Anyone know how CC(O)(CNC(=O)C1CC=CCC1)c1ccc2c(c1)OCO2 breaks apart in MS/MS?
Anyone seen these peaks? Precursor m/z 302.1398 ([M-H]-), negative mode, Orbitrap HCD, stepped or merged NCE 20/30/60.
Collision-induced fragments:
302.1381 37 C17H20NO4-
180.1019 100 C10H14NO2-
133.0286 5 C8H5O2-
98.0241 12 C4H4NO2-
91.0182 15 C6H3O-
70.0292 10 C3H4NO-
41.9981 4 CNO-
